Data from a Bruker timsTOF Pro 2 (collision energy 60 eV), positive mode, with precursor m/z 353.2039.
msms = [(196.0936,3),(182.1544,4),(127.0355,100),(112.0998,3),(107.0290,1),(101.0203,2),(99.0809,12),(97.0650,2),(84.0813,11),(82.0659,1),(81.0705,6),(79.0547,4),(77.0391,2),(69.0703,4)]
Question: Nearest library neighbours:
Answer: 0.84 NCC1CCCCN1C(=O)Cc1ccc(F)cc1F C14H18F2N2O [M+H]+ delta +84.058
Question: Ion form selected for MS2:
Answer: [M+H]+
Question: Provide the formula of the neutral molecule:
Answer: C19H26F2N2O2
Question: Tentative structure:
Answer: CN(CC1CCOCC1)C1CCCN(Cc2ccc(F)cc2F)C1=O
